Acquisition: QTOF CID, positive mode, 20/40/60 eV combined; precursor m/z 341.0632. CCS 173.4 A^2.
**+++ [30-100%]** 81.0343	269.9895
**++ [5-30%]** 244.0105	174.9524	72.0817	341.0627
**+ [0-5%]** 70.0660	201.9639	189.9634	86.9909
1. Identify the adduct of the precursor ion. [M+H]+
2. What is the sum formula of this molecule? C14H16N2O4S2
3. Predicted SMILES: O=C(NCc1ccoc1)c1sccc1S(=O)(=O)N1CCCC1
